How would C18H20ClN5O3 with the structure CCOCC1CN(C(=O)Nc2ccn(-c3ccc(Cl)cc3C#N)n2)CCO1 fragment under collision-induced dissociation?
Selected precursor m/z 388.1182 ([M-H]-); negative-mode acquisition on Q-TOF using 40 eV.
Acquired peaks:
81.0456/4%  151.0068/11%  164.0246/11%  171.9957/8%  175.0074/3%  190.0182/10%  200.0018/100%  200.9965/4%  217.0278/32%  243.0066/23%
Ion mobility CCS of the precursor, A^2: 211.8
